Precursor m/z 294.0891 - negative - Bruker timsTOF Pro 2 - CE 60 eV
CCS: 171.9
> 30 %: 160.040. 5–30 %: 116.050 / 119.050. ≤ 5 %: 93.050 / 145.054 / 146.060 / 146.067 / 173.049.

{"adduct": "[M-H]-", "formula": "C16H13N3O3", "groups": "amide; imide; benzene ring; pyridine", "name": "2-(5-methyl-1,3-dioxo-2,3-dihydro-1H-isoindol-2-yl)-N-(pyridin-3-yl)acetamide", "smiles": "Cc1ccc2c(c1)C(=O)N(CC(=O)Nc1cccnc1)C2=O"}
